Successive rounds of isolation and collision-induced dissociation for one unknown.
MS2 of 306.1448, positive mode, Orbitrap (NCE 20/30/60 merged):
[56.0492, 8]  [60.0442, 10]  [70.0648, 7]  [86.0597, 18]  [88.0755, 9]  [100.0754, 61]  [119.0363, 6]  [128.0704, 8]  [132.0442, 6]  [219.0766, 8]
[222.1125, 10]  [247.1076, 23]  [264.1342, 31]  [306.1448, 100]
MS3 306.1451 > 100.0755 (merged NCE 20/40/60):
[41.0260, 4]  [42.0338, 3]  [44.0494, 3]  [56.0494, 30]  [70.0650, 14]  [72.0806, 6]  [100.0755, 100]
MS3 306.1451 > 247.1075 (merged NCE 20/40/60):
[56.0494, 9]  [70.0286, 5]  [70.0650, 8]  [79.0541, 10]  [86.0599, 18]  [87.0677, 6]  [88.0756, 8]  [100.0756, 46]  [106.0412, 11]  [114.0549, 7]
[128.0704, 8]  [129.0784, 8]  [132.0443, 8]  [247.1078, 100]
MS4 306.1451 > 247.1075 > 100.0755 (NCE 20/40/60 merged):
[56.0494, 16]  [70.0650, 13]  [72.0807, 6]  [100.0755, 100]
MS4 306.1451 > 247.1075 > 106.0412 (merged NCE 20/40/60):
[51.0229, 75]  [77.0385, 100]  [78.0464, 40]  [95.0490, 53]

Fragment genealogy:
C15H20N3O4+ -(C10H10N2O3)-> C5H10NO+
C15H20N3O4+ -(C2H5NO)-> C13H15N2O3+ -(C8H5NO2)-> C5H10NO+
C15H20N3O4+ -(C2H5NO)-> C13H15N2O3+ -(C6H9N2O2)-> C7H6O+
Ionized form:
[M+H]+
Deduce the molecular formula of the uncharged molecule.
C15H19N3O4
Known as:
N'-{4-[2-(4-morpholinyl)-2-oxoethoxy]benzylidene}acetohydrazide
What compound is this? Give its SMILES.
C1COCCN1C(=O)COc1ccc(C=NNC(C)=O)cc1
